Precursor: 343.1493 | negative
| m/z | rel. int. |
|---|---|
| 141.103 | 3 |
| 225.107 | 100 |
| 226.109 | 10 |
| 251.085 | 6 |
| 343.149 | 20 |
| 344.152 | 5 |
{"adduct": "[M-H]-", "formula": "C19H24N2O2S", "precursor_ion": "C19H23N2O2S-", "fragments": "251.085 C12H15N2O2S-; 225.107 C11H17N2OS-; 141.103 C7H13N2O-", "neutral_losses": "C7H8 (toluene) to 251.085", "smiles": "c1(CC(=O)NCC(=O)NC(CC(C)C)c2cccs2)ccccc1", "instrument": "Bruker timsTOF Pro 2", "collision_energy": "20 eV", "ccs": "187.3"}
